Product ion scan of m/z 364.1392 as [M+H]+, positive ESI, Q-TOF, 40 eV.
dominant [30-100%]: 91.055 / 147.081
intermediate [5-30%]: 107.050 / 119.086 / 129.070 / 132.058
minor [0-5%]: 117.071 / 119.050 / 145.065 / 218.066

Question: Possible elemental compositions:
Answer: C17H16F3N5O (+3.4 ppm), C13H23FN5O2PS (+6.9 ppm), C9H24ClFN7O3P (-8.7 ppm); 84 CHNOPSFCl formulas within 10 ppm
Question: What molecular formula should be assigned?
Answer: C17H16F3N5O
Question: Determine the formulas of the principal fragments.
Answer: 147.081 C10H11O+; 129.070 C10H9+; 119.086 C9H11+; 119.050 C8H7O+; 107.050 C7H7O+
Question: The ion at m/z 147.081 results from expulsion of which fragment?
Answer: C7H6F3N5
Question: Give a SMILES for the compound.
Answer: Cc1cc(NCC2CCOc3ccccc32)n2nc(C(F)(F)F)nc2n1
